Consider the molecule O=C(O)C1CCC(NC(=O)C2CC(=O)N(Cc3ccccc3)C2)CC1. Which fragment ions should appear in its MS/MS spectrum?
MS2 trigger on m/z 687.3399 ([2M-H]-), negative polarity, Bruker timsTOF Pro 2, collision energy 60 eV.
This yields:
343.166: 1.00 <C19H23N2O4->
142.088: 0.08 <C7H12NO2->
180.103: 0.08 <C10H14NO2->
218.083: 0.04 <C12H12NO3->
Ion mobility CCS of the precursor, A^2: 264.9
